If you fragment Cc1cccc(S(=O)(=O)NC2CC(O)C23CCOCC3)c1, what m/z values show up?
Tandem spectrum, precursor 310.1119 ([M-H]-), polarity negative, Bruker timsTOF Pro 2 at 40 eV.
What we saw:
- >30%: 155.0176 [C7H7O2S-]
- 5-30%: 63.9633 [O2S-], 91.0557 [C7H7-], 106.0668 [C7H8N-], 170.0284 [C7H8NO2S-], 196.0427 [C9H10NO2S-], 266.0863 [C13H16NO3S-], 292.1018 [C15H18NO3S-]
Ion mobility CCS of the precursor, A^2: 172.5
